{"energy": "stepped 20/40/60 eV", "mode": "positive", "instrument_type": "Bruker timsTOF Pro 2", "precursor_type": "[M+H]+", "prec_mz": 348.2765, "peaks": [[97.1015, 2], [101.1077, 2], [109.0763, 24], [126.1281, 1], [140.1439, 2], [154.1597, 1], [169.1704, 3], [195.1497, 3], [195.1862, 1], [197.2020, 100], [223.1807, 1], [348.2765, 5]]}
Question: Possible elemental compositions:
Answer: C19H33N5O (+2.1 ppm), C18H38ClN3O (-3.2 ppm), C18H37NO5 (+5.9 ppm); 8 CHNOPSFCl formulas within 10 ppm
Question: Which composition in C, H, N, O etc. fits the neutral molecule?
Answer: C19H33N5O
Question: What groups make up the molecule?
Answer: tertiary amine; urea; pyrazole
Question: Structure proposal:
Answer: CC(NC(=O)N1CCCN(CC2CCCCC2)CC1)c1ccn(C)n1
Question: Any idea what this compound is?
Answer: 4-(cyclohexylmethyl)-N-[1-(1-methyl-1H-pyrazol-3-yl)ethyl]-1,4-diazepane-1-carboxamide
